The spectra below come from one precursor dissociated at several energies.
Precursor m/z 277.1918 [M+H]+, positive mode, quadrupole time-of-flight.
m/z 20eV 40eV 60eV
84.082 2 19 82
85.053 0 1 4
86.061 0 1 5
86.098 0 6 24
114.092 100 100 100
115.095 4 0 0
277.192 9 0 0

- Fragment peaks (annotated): 114.092 C6H12NO+; 86.098 C5H12N+; 84.082 C5H10N+
- Molecular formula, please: C16H24N2O2
- Structure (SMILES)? CCc1cc(NC(=O)C2COCCN2CC)ccc1C
- Proposed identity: 4-ethyl-N-(3-ethyl-4-methylphenyl)morpholine-3-carboxamide
